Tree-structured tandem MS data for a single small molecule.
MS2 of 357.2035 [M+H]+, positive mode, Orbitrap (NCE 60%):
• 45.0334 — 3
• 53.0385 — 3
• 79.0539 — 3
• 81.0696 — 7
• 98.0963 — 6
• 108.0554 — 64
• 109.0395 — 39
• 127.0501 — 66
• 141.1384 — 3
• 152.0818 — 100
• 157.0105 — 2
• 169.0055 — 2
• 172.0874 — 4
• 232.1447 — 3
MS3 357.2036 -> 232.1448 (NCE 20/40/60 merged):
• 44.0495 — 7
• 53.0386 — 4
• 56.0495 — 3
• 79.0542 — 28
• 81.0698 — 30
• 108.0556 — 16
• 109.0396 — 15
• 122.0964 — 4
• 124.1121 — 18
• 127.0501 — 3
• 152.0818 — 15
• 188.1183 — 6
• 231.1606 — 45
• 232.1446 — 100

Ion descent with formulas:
C18H25N6O2+ -(C5H7N3O)-> C13H18N3O+
1. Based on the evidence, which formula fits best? C18H24N6O2
2. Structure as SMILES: Cc1cn[nH]c1C(=O)N1CCN(C(=O)c2[nH]ncc2C)C2CCCCC21
3. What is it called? (4aR,8aR)-1,4-bis(4-methyl-1H-pyrazole-3-carbonyl)-decahydroquinoxaline
